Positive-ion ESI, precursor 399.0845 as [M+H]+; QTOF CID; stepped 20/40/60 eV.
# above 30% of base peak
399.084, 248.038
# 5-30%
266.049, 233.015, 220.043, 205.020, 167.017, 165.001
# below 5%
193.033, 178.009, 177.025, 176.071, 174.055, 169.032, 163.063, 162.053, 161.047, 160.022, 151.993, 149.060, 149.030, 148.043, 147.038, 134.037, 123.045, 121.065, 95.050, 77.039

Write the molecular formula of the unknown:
C20H18N2O3S2
What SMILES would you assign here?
COc1cccc(-c2nc(C(=O)N3CCSc4ccccc43)cs2)c1OC
